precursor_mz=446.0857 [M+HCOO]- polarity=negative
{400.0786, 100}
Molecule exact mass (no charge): 401.0877. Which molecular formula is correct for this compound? C19H17ClFN5S. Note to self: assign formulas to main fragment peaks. 400.0786 C19H16ClFN5S-. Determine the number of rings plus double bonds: 13. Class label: Piperidines / Benzylpiperidines. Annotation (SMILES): N#Cc1cc(CN2CCC(Nc3ncnc4sc(Cl)cc34)CC2)ccc1F. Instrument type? Orbitrap ID-X. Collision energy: 20% (normalized).
